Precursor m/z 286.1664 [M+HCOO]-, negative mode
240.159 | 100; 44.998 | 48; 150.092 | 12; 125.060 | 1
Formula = C13H23NO3
Neutral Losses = CH2O2 (formic acid from the adduct) to 240.159
Rdbe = 3
Class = Fatty amides
Smiles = OCC(NC(=O)C(C)=CC=CC)C(C)(O)CC
Instrument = Orbitrap ID-X
Collision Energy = NCE 20
